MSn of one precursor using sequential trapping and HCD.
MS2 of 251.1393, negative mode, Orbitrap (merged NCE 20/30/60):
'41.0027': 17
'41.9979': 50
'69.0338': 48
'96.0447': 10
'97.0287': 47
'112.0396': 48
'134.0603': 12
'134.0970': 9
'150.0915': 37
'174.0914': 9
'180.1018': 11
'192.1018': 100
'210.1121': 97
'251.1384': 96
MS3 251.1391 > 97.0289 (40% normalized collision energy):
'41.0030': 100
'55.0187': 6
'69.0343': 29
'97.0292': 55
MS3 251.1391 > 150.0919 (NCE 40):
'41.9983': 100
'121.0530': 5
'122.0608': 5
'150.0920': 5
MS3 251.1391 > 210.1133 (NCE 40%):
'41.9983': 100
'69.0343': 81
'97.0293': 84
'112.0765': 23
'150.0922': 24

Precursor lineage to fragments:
C13H19N2O3- -(C8H14N2O)-> C5H5O2-
C13H19N2O3- -(C2H3N)-> C11H16NO3-
{"adduct": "[M-H]-", "formula": "C13H20N2O3", "smiles": "Cc1noc(C)c1CC(=O)NC1(CO)CCCC1"}
